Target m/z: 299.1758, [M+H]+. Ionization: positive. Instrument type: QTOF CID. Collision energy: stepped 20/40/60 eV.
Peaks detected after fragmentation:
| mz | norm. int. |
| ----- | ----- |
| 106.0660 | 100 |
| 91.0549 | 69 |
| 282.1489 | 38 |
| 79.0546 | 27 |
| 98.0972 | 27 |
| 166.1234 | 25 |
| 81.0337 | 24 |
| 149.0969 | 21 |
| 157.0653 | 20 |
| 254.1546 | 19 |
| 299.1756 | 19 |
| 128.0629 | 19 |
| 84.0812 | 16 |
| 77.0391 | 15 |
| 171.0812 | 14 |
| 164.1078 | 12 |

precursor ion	C18H23N2O2+
fragments	282.1489 C18H20NO2+; 106.0660 C7H8N+; 98.0972 C6H12N+; 91.0549 C7H7+; 79.0546 C6H7+
neutral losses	H3N (ammonia) to 282.1489
formula	C18H22N2O2
rdbe	9
smiles	CC1CCN(C(=O)C(N)c2ccccc2)C(c2ccco2)C1
